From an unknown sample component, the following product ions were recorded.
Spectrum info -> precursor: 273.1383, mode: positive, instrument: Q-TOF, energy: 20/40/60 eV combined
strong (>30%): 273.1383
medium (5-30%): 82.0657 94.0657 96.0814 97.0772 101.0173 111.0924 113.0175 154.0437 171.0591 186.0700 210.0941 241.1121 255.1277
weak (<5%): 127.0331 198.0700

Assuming [M+H]+, subtracting the adduct gives 273.1383 - 1.0073 = 272.1310 Da for the neutral.
At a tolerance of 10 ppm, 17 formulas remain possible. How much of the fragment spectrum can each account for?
C11H20N4O2S +1.2 ppm, 100%
C13H21ClN2O2 +6.9 ppm, 79%
C12H21N2O3P +7.5 ppm, 75%
C11H17FN4O3 +9.4 ppm, 83%
m/z 113.0175: C4H5N2S+ (C11H20N4O2S); unassigned (C11H17FN4O3).
Selected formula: C11H20N4O2S (error +1.2 ppm, RDBE 4).
Diagnostic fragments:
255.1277 C11H19N4OS+, loss of water (H2O)
241.1121 C10H17N4OS+, loss of methanol (CH4O)
186.0700 C7H12N3OS+, loss of C4H9NO
154.0437 C6H8N3S+, loss of C5H13NO2
113.0175 C4H5N2S+, loss of C7H16N2O2
97.0772 C5H9N2+, loss of C6H12N2O2S
96.0814 C6H10N+, loss of C5H11N3O2S
Pieces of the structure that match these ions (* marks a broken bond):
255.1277 *CC1CN(c2nc(CCOC)ns2)CCN1C
113.0175 *CCc1nsc(*)n1
97.0772 *C1CN(*)CCN1C
This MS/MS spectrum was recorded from n1c(CCOC)nsc1N1CCN(C)C(CO)C1, which has the formula C11H20N4O2S.
Mirror-image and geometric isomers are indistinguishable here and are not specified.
